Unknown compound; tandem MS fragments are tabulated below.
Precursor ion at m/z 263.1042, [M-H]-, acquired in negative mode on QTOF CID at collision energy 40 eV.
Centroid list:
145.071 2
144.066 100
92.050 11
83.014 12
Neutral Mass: 264.1110
Precursor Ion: C13H15N2O4-
Fragments: 144.066 C6H10NO3-, 92.050 C6H6N-, 83.014 C4H3O2-
Formula: C13H16N2O4
Rdbe: 7
Groups: carboxylic acid, amide, pyridine, morpholine
Smiles: O=C(O)CC1COCCN1C(=O)Cc1cccnc1
